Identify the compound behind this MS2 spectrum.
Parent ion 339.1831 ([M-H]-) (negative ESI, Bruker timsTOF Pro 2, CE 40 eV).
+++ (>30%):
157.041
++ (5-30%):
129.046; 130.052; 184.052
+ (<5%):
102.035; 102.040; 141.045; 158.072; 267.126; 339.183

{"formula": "C19H24N4O2", "smiles": "O=C(Nc1cnn(-c2ccccc2)c1)N1CCC(OC2CCC2)CC1"}
